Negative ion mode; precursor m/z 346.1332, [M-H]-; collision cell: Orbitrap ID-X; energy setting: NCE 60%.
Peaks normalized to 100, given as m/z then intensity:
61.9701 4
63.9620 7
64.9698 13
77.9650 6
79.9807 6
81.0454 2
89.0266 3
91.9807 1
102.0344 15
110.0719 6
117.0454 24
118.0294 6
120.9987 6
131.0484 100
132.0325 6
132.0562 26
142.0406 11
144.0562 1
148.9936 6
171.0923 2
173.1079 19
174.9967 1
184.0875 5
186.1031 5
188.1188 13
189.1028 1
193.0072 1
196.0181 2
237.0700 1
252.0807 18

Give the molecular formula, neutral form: C16H21N5O2S
Structure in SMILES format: CCCCNc1cc(C#N)ccc1S(=O)(=O)NCCc1cn[nH]c1
